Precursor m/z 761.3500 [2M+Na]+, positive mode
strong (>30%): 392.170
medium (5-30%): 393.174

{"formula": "C19H23N5O3", "rdbe": "11", "instrument": "Bruker timsTOF Pro 2", "collision_energy": "20 eV", "ccs": "268.0"}
